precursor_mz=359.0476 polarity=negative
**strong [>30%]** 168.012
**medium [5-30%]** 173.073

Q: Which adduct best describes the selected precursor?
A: [M-H]-
Q: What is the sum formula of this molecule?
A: C14H17ClN2O5S
Q: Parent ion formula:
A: C14H16ClN2O5S-
Q: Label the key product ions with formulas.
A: 168.012 C7H6NO2S-
Q: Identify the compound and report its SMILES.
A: CNS(=O)(=O)c1ccc(Cl)c(C(=O)N2CCCC(C(=O)O)C2)c1
Q: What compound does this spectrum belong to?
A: 1-[2-chloro-5-(methylsulfamoyl)benzoyl]piperidine-3-carboxylic acid
Q: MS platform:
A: Bruker timsTOF Pro 2
Q: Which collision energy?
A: 60 eV
Q: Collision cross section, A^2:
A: 172.5
